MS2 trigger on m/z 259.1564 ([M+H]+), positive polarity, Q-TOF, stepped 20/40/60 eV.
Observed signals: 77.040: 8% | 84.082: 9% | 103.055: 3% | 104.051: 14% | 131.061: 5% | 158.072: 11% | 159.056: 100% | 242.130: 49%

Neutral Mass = 258.1481
Precursor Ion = C14H19N4O+
Fragments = 242.130 C14H16N3O+, 159.056 C9H7N2O+, 158.072 C9H8N3+, 84.082 C5H10N+, 77.040 C6H5+
Neutral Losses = H3N (ammonia) to 242.130
Diagnostic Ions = 77.040 = phenyl
Formula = C14H18N4O
Groups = amide, primary amine, benzene ring, pyrazole
Smiles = c1c(C)ccc2[nH]nc(C(=O)NC(CN)C3CC3)c12
